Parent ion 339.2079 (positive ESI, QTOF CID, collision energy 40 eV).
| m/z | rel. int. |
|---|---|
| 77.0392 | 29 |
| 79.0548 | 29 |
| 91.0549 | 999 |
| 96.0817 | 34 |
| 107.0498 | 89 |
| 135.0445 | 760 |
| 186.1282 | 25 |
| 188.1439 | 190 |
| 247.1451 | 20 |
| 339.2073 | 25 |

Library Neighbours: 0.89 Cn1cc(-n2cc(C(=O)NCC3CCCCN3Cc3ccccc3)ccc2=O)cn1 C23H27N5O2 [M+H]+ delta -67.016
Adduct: [M+H]+
Neutral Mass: 338.1994
Formula: C21H26N2O2
Groups: amide, phenol, tertiary amine, benzene ring, piperidine
Name: N-[(1-benzylpiperidin-4-yl)methyl]-3-hydroxy-4-methylbenzamide
Smiles: Cc1ccc(C(=O)NCC2CCN(Cc3ccccc3)CC2)cc1O
